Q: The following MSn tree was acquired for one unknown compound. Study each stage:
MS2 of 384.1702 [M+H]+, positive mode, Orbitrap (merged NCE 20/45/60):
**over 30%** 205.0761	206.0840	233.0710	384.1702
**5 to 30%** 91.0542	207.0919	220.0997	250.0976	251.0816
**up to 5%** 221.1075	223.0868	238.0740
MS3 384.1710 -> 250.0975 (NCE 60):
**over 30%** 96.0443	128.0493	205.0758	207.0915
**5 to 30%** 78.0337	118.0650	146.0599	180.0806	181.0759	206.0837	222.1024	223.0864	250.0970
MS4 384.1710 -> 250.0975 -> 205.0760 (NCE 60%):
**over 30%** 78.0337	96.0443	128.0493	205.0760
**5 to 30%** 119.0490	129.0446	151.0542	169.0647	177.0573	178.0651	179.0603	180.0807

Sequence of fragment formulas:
C24H22N3O2+ -(C9H10O)-> C15H12N3O+ -(CH3NO)-> C14H9N2+
Provide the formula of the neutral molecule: C24H21N3O2
What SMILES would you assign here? O=C(NC(CO)Cc1ccccc1)c1cc(-c2ccccn2)nc2ccccc12
